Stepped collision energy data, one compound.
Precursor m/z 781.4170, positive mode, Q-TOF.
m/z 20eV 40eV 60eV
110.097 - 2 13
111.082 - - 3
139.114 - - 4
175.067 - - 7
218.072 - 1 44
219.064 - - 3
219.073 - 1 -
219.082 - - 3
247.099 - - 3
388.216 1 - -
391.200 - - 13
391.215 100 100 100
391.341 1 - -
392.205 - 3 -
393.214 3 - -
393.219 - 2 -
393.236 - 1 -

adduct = [2M+H]+
fragments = 218.072 C11H9FN3O+; 110.097 C7H12N+
formula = C20H27FN4O3
smiles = CCOC1CC(O)(CNC(=O)NCc2ccc(-n3ccnc3)c(F)c2)C1(C)C
name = 3-[(3-ethoxy-1-hydroxy-2,2-dimethylcyclobutyl)methyl]-1-{[3-fluoro-4-(1H-imidazol-1-yl)phenyl]methyl}urea
